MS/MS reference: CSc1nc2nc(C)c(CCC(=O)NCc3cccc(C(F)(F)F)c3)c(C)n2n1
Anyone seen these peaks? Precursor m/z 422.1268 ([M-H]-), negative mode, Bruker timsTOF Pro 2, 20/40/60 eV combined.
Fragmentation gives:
s, above 30% of base peak: 422.127 [C19H19F3N5OS-] / 221.087 [C10H13N4S-]
m, 5-30%: 206.062 / 178.031 / 191.039 [C8H7N4S-] / 247.067 / 145.028 [C7H4F3-] / 193.055 [C8H9N4S-] / 146.059 [C9H8NO-] / 216.065 [C10H9F3NO-] / 205.054
w, below 5%: 159.066
Collision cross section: 189.4
